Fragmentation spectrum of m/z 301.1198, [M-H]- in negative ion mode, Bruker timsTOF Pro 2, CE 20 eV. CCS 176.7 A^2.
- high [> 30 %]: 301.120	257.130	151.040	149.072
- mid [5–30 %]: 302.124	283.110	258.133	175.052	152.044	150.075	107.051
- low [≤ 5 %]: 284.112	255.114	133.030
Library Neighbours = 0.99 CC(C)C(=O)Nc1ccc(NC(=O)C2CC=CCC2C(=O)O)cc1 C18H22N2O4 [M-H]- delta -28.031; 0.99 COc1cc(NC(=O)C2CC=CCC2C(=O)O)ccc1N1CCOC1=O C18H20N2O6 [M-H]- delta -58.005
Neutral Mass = 302.1267
Formula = C16H18N2O4
Fragments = 283.110 C16H15N2O3-; 257.130 C15H17N2O2-; 255.114 C15H15N2O2-; 175.052 C9H7N2O2-; 151.040 C8H7O3-; 149.072 C8H9N2O-; 133.030 C8H5O2-; 107.051 C7H7O-
Groups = carboxylic acid, amide, benzene ring
Smiles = CC(=O)Nc1ccc(NC(=O)C2CC=CCC2C(=O)O)cc1
